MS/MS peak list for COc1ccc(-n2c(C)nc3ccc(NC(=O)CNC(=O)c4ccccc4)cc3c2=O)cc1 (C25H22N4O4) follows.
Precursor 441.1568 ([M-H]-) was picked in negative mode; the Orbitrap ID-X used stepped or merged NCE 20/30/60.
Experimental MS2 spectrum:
116.0499 21 C8H6N-
132.0447 2 C8H6NO-
160.0396 93 C9H6NO2-
172.0508 33 C9H6N3O-
173.0585 25 C9H7N3O-
209.0710 7
250.0612 7
264.0768 3 C15H10N3O2-
265.0845 67
280.1080 100 C16H14N3O2-
441.1556 53 C25H21N4O4-
